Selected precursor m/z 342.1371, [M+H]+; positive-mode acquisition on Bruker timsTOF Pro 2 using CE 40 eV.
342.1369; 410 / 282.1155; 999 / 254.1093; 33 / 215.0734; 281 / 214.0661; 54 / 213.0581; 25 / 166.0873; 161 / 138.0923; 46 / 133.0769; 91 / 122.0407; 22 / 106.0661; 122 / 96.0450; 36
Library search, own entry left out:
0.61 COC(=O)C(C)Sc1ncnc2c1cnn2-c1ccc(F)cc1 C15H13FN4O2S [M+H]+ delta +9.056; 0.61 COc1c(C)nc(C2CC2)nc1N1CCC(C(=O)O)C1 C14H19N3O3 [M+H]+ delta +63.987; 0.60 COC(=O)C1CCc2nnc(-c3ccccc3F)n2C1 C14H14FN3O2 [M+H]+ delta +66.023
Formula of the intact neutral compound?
C17H16FN5O2
MS2 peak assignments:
282.1155 C15H13FN5+, 215.0734 C11H8FN4+
Count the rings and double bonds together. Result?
12
Can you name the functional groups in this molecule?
ester, methoxy, benzene ring, pyrrolidine, aryl fluoride
Predicted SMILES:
COC(=O)C1CCCN1c1ccc2nnc(-c3ccccc3F)n2n1
